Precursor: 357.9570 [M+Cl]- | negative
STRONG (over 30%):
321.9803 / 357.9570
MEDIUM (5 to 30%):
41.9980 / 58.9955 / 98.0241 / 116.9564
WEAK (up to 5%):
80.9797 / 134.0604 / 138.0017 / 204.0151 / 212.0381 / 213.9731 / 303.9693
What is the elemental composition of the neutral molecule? C11H14ClNO2S3. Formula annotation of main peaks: 321.9803 C11H13ClNO2S3-; 204.0151 C7H10NO2S2-; 98.0241 C4H4NO2-; 58.9955 C2H3S-; 41.9980 CNO-. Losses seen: ClH (hydrogen chloride) to 321.9803. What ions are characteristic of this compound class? 41.9980 = cyanate. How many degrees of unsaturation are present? 5. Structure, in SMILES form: O=C(NCC1(O)CSCCSC1)c1ccc(Cl)s1. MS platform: Orbitrap ID-X. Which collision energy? NCE 15/20/60 merged.
